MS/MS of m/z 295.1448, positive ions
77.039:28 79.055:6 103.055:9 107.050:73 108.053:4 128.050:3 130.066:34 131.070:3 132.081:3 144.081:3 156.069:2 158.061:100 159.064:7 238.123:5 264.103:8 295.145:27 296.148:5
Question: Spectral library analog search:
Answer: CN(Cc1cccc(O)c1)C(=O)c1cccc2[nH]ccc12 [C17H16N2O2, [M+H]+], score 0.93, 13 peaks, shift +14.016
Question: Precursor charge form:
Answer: [M+H]+
Question: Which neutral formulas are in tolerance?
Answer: C18H18N2O2 (+2.4 ppm), C10H19F5N2O2 (+2.9 ppm), C17H23ClO2 (-3.9 ppm), C11H15FN8O (+7.6 ppm); 25 CHNOPSFCl formulas within 10 ppm
Question: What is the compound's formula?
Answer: C18H18N2O2
Question: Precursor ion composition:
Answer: C18H19N2O2+
Question: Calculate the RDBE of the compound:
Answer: 11
Question: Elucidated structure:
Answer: CN(Cc1cccc(O)c1)C(=O)c1cccc2c1ccn2C
Question: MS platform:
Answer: Bruker timsTOF Pro 2
Question: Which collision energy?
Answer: 20/40/60 eV combined
Question: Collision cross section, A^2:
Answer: 170.3
